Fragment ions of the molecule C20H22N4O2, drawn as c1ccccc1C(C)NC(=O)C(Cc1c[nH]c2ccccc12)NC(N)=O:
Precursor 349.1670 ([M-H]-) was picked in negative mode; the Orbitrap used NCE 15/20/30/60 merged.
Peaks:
strong (>30%): 306.1610
medium (5-30%): 349.1672 177.1031 41.9981
weak (<5%): 73.0403 116.0504 130.0661 142.0662
